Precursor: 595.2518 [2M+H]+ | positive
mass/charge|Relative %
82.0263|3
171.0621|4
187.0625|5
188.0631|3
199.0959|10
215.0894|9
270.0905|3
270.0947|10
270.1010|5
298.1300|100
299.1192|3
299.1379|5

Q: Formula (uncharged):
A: C15H15N5O2
Q: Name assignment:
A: N-[3-(4-ethyl-4H-1,2,4-triazol-3-yl)phenyl]-3-methyl-1,2-oxazole-5-carboxamide
Q: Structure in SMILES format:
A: CCn1cnnc1-c1cccc(NC(=O)c2cc(C)no2)c1
Q: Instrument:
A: Bruker timsTOF Pro 2
Q: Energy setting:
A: stepped 20/40/60 eV
Q: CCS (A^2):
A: 240.2
